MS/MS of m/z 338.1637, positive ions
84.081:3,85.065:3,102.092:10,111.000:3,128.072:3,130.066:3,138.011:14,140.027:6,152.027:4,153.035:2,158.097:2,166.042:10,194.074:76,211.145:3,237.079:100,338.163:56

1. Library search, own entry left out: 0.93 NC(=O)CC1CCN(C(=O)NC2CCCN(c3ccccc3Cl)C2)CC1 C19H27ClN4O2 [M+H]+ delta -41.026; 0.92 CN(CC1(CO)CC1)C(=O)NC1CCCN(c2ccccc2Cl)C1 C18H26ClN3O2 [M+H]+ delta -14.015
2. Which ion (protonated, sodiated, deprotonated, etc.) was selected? [M+H]+
3. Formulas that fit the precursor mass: C14H25ClFN3O3 (-1.3 ppm), C17H24ClN3O2 (+2.1 ppm), C16H24N3O3P (+2.7 ppm), C10H18F3N9O (-6.6 ppm); 39 CHNOPSFCl formulas within 10 ppm
4. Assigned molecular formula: C17H24ClN3O2
5. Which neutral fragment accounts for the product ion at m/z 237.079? C5H11NO
6. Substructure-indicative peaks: 84.081 = tetrahydropyridinium (piperidine type)
7. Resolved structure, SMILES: O=C(NC1CCCN(c2ccccc2Cl)C1)N1CCCC1CO
8. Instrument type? Bruker timsTOF Pro 2
9. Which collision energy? 20/40/60 eV combined
10. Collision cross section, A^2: 177.5
